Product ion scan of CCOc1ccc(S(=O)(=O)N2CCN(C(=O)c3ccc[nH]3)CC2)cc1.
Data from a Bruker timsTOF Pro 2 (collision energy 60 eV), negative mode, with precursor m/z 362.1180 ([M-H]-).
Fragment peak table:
strong (>30%): 107.038 108.023 155.989 171.000 185.028
medium (5-30%): 92.027 121.067 184.007
Collision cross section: 177.2
